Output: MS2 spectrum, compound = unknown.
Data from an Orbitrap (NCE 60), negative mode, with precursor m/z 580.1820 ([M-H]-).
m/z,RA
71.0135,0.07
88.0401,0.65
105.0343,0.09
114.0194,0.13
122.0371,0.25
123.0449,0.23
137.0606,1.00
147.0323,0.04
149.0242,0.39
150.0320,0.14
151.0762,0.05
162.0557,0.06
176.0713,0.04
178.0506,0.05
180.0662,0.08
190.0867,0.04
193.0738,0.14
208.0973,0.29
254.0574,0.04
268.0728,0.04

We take [M-H]-, so the intact neutral weighs 580.1820 + 1.0073 = 581.1893 Da.
Within 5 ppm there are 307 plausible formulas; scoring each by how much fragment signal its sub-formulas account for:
C20H29F2N7O11 -0.1 ppm, 100%
C22H35N3O13S +0.4 ppm, 100%
C30H31NO11 -0.7 ppm, 99%
Fragment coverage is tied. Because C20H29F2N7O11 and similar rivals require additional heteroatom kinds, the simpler C30H31NO11 is chosen (-0.7 ppm; RDBE 16).
Taking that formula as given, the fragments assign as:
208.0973 C11H14NO3-, loss of C19H16O8
193.0738 C10H11NO3-, loss of C20H19O8
149.0242 C8H5O3-, loss of C22H25NO8
137.0606 C8H9O2-, loss of C22H21NO9
123.0449 C7H7O2-, loss of C23H23NO9
122.0371 C7H6O2-, loss of C23H24NO9
88.0401 C3H6NO2-, loss of C27H24O9
Explained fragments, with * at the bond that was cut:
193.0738 *Oc1cc(C)c(C(=O)NC(*)C)c(O)c1
123.0449 *Oc1cc(C)c(*)c(O)c1
122.0371 *Oc1cc(C)c(*)c(O)c1
88.0401 *NC(C)C(=O)O
Annotated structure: Amidepsine E (C30H31NO11), COc1cc(C)c(C(=O)Oc2cc(C)c(C(=O)Oc3cc(C)c(C(=O)NC(C)C(=O)O)c(O)c3)c(OC)c2)c(OC)c1
